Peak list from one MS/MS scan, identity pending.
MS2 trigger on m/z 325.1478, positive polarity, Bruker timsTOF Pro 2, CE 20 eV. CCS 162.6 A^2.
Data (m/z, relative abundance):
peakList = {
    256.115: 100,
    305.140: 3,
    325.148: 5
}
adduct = [M+H]+
neutral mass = 324.1398
neutral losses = FH (hydrogen fluoride) to 305.140
formula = C15H18F2N4O2
smiles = CC(Cn1cncn1)NC(=O)CCc1ccc(OC(F)F)cc1
